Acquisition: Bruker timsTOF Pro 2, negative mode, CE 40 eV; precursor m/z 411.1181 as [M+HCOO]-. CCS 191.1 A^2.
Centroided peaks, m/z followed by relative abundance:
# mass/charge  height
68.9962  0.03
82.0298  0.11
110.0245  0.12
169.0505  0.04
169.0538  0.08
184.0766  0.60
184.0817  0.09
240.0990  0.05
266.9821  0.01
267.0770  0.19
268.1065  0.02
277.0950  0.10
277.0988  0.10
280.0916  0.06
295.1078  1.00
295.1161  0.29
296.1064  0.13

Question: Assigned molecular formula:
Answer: C18H17F3N2O3
Question: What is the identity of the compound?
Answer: 1-[5-(4-methoxyphenyl)pyridine-3-carbonyl]-3-(trifluoromethyl)pyrrolidin-3-ol
Question: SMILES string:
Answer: c1(-c2ccc(OC)cc2)cncc(C(=O)N2CCC(O)(C(F)(F)F)C2)c1
